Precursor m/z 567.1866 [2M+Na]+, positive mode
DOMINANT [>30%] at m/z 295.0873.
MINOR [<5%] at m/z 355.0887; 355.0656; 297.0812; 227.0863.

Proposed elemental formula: C15H16N2OS
Identify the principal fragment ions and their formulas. 295.0873 C15H16N2NaOS+
Candidate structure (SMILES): Cc1ccc(C(=O)N2CCCC2c2ccsc2)cn1
Instrument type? Bruker timsTOF Pro 2
Which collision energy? 20/40/60 eV combined
CCS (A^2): 231.2
